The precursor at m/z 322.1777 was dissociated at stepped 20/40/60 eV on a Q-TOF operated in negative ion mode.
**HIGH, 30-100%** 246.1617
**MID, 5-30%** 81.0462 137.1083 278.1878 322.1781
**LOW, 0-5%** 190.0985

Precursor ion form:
[M-H]-
Exact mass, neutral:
323.1845
Which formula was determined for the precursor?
C16H24N3O4-
Dominant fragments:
278.1878 C15H24N3O2-, 246.1617 C14H20N3O-, 137.1083 C8H13N2-, 81.0462 C4H5N2-
Formula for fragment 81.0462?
C4H5N2-
Which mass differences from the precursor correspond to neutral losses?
CO2 (carbon dioxide) to 278.1878
Which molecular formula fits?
C16H25N3O4
How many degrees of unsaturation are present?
6
Functional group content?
carboxylic acid, amide, methoxy, pyrrolidine, pyrazole
Proposed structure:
COC1CC(CC(=O)O)N(C(=O)c2cnn(CC(C)C)c2C)C1
